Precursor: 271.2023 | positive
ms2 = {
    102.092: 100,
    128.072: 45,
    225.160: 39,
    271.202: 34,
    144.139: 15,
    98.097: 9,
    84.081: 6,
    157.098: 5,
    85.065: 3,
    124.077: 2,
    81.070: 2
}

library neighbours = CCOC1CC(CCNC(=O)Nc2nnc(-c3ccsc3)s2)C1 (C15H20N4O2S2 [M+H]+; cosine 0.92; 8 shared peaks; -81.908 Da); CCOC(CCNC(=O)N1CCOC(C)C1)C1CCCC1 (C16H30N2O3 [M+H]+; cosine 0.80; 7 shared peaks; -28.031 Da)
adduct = [M+H]+
neutral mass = 270.1943
formula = C14H26N2O3
fragments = 225.160 C12H21N2O2+, 157.098 C7H13N2O2+, 144.139 C8H18NO+, 128.072 C6H10NO2+, 102.092 C5H12NO+, 98.097 C6H12N+, 85.065 C5H9O+, 84.081 C5H10N+
smiles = C1CCC(CO)N1C(=O)NCCC1CC(OCC)C1
instrument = Bruker timsTOF Pro 2
collision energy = 20 eV
ccs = 162.0
